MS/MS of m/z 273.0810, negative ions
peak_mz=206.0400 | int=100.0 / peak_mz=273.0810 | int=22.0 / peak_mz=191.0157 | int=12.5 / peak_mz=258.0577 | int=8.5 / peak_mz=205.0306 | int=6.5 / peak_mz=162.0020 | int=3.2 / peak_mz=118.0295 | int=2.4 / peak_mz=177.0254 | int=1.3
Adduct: [M-H]-
Formula: C13H14N4OS
Fragments: 258.0577 C12H10N4OS-; 206.0400 C9H8N3OS-; 205.0306 C9H7N3OS-; 191.0157 C8H5N3OS-
Rdbe: 9
Smiles: COc1ccc(-c2nnc(SCCCC#N)[nH]2)cc1
Name: 4-{[5-(4-methoxyphenyl)-4H-1,2,4-triazol-3-yl]sulfanyl}butanenitrile
Instrument: Bruker timsTOF Pro 2
Collision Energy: 20 eV
Ccs: 178.0
